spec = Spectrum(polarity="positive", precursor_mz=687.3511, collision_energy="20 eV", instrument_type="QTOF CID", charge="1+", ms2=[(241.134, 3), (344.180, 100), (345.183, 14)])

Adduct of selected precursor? [2M+H]+
Give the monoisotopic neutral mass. 343.1718
Empirical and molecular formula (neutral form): C19H25N3OS
Interpreted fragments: 344.180 C19H26N3OS+
Annotated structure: C1CN(C(=O)c2ccc(C)c(NC3CCCC(C#N)C3)c2)CCS1
